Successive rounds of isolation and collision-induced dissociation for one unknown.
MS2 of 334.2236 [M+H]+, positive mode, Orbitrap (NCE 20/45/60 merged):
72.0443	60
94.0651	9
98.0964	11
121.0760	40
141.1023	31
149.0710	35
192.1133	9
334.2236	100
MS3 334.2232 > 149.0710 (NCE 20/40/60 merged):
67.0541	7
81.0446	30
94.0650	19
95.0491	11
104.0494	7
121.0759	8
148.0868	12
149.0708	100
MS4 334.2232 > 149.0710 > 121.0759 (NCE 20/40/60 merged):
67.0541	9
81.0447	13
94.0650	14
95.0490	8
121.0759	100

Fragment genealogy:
C17H28N5O2+ -(C9H19N3O)-> C8H9N2O+ -(CO)-> C7H9N2+
Elemental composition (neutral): C17H27N5O2
Write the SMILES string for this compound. CN(C)C(=O)N1CCN(C(=O)C2CCn3cncc3C2)C(C)(C)C1
